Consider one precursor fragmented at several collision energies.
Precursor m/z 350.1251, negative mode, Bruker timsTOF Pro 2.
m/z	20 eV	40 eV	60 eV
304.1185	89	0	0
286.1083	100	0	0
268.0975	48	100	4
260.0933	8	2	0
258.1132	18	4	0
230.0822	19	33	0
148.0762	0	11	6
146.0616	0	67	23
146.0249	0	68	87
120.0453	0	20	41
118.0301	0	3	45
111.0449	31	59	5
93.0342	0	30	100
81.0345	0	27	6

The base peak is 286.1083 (C16H16NO4-) when the collision energy is low and 93.0342 (C6H5O-) when it is high.
ADDUCT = [M+HCOO]-
FRAGMENTS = 304.1185 C16H18NO5-; 286.1083 C16H16NO4-; 268.0975 C16H14NO3-; 258.1132 C15H16NO3-; 230.0822 C13H12NO3-; 148.0762 C9H10NO-; 146.0616 C9H8NO-; 146.0249 C8H4NO2-
FORMULA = C16H19NO5
SMILES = C(=O)(NC1CCOc2ccccc21)C1=CC(O)C(O)C(O)C1
NAME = (3R,4S,5R)-N-(3,4-dihydro-2H-1-benzopyran-4-yl)-3,4,5-trihydroxycyclohex-1-ene-1-carboxamide
